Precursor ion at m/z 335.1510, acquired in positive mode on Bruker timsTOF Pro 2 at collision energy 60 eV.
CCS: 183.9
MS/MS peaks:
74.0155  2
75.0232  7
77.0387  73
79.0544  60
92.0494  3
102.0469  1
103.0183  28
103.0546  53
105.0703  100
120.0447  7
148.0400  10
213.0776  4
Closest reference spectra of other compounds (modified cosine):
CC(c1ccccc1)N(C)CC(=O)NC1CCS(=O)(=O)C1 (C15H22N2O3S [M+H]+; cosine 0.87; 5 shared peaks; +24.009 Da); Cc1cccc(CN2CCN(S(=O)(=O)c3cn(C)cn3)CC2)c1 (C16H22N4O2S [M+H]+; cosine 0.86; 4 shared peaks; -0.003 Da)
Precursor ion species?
[M+H]+
Monoisotopic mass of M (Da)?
334.1430
Empirical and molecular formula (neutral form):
C19H18N4O2
What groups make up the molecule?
amide, benzene ring, pyrazole
What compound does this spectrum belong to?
N1-[1-(2-phenylethyl)-1H-pyrazol-5-yl]benzene-1,4-dicarboxamide
Proposed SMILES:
NC(=O)c1ccc(C(=O)Nc2ccnn2CCc2ccccc2)cc1
